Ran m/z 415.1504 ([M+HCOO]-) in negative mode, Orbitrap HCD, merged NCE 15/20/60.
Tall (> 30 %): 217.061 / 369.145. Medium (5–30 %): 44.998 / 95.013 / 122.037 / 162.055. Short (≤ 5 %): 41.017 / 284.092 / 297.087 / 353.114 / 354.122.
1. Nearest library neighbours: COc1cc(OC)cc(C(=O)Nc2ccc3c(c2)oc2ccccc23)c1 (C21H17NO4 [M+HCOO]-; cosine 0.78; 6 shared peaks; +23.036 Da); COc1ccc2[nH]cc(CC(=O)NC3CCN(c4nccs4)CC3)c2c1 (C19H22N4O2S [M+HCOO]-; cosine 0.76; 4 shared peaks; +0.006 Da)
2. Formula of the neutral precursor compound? C20H22N2O5
3. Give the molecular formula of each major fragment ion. 369.145 C20H21N2O5-, 217.061 C11H9N2O3-, 122.037 C7H6O2-
4. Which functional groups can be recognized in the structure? amide; lactam; methoxy; benzene ring
5. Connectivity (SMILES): COc1cc(OC)cc(C(=O)Nc2ccc(N3CCCC3=O)c(OC)c2)c1
